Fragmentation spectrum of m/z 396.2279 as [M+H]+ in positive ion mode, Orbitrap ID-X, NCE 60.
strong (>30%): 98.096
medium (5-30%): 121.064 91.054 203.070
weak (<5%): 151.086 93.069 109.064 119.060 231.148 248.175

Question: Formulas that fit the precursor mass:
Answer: C23H29N3O3 (-0.7 ppm), C20H33ClF3NO (+0.9 ppm), C14H31FN7O3P (-1.0 ppm), C18H32F3N3OS (-3.0 ppm), C20H36ClF2NS (-4.8 ppm); 27 CHNOPSFCl formulas within 5 ppm
Question: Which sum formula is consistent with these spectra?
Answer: C23H29N3O3
Question: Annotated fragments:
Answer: 151.086 C8H11N2O+, 121.064 C8H9O+, 109.064 C7H9O+, 98.096 C6H12N+, 93.069 C7H9+, 91.054 C7H7+
Question: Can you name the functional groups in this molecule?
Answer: amide, methoxy, benzene ring, piperidine
Question: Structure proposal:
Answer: COc1ccccc1CC(=O)N1CCC(Cn2nc3c(cc2=O)CCCC3)CC1
